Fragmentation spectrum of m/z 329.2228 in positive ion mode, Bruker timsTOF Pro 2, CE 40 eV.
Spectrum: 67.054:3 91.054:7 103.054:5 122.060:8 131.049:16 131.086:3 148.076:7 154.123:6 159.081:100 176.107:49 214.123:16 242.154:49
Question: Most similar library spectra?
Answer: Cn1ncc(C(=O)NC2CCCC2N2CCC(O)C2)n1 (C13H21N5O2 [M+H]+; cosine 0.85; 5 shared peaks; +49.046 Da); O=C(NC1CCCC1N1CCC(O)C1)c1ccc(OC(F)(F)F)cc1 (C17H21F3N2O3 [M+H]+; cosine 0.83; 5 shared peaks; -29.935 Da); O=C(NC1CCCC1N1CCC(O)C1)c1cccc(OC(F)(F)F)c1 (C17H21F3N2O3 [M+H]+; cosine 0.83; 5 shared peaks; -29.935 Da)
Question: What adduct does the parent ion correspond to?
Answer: [M+H]+
Question: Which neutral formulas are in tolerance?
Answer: C20H28N2O2 (+1.4 ppm), C15H31F3N2S (-1.5 ppm), C17H29FN2O3 (-2.1 ppm), C18H33O3P (-3.7 ppm), C15H26F2N6 (-9.7 ppm); 19 CHNOPSFCl formulas within 10 ppm
Question: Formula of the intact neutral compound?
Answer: C20H28N2O2
Question: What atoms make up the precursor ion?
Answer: C20H29N2O2+
Question: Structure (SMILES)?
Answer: O=C(NC1CCCC1N1CCC(O)C1)c1cccc(C2CCC2)c1
